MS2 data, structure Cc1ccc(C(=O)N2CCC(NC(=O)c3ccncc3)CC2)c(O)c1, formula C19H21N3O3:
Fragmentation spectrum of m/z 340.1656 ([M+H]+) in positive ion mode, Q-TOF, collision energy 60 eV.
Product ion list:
# m/z,Relative intensity,assignment
77.0388,52,C6H5+
78.0340,3,C5H4N+
79.0546,21,C6H7+
80.0497,22,C5H6N+
82.0655,28,C5H8N+
84.0812,16,C5H10N+
95.0610,4,C5H7N2+
106.0285,6,C6H4NO+
107.0495,51,C7H7O+
123.0558,35,C6H7N2O+
135.0445,100,C8H7O2+
